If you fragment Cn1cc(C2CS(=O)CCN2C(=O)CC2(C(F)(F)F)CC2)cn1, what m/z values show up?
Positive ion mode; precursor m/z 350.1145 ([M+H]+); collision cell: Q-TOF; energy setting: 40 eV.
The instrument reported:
124.087 100 C6H10N3+
107.061 87
103.036 33 C5H5F2+
123.043 30 C5H6F3+
109.076 27 C6H9N2+
77.005 21 C2H5OS+
150.102 17 C8H12N3+
182.075 10 C8H12N3S+
95.060 9 C5H7N2+
136.088 8
113.016 8 C4H5N2S+
200.087 8
132.063 8 C6H8F2N+
83.061 8 C4H7N2+
160.058 7
157.042 6 C6H9N2OS+
